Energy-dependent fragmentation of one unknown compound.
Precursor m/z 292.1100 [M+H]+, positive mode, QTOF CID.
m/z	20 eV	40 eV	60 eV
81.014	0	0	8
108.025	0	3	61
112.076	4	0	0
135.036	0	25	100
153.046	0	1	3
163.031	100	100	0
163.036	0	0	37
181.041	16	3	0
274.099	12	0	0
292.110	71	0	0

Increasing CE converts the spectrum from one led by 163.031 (C8H4FN2O+) to one led by 135.036 (C7H4FN2+).
Fragmentation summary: 274.099 C14H13FN3O2+; 163.031 C8H4FN2O+; 135.036 C7H4FN2+
Which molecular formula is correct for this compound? C14H14FN3O3
SMILES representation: O=C(O)C1CCCN(C(=O)c2cc(F)cc3[nH]cnc23)C1
